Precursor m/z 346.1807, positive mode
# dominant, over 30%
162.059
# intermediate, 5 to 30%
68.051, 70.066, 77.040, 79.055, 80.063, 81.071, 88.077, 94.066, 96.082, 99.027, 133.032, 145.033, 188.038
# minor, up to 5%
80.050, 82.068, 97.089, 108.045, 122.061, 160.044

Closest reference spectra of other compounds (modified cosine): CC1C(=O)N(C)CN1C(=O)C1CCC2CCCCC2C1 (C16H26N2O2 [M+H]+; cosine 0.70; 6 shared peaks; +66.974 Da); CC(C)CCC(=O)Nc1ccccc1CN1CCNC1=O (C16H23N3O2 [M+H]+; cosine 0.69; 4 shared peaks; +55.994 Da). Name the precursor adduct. [M+H]+. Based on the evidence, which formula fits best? C15H27N3O4S. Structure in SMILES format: CC(C)(CNC(=O)N1CC2CCS(=O)(=O)C2C1)N1CCOCC1. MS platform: Bruker timsTOF Pro 2. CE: 60 eV.
